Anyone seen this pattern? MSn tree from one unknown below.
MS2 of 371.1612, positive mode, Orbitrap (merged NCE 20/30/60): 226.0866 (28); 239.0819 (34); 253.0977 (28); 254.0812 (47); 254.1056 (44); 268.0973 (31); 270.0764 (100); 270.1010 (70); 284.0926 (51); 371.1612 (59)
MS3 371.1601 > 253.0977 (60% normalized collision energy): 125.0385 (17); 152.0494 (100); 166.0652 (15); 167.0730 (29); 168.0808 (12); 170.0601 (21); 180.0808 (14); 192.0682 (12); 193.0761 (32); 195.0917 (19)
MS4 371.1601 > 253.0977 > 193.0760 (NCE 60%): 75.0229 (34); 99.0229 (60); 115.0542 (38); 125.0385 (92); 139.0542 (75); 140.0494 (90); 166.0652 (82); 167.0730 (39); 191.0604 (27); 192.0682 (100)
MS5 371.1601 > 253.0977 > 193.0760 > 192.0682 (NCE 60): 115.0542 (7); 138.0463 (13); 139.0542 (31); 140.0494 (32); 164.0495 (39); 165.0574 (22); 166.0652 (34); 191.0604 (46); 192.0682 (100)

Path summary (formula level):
C20H23N2O5+ -(C5H10O3)-> C15H13N2O2+ -(C2H4O2)-> C13H9N2+ -(H)-> C13H8N2+
Which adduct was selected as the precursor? [M+H]+. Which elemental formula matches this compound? C20H22N2O5. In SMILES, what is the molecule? COC(=O)c1c(C)nc(C)c(C(=O)OCC(C)C)c1-c1ccccc1N=O. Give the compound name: Dehydronitrosonisoldipine.
